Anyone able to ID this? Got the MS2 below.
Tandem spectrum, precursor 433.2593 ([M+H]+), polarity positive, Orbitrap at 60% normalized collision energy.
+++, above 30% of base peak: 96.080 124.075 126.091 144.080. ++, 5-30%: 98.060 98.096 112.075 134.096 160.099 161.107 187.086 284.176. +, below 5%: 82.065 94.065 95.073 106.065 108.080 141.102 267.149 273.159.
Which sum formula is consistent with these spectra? C26H32N4O2. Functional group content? amide; tertiary amine; benzene ring; indole; piperidine. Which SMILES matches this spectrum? O=C(CN1CCC(C(=O)NCCc2c[nH]c3ccccc23)CC1)Nc1cc(C)cc(C)c1.
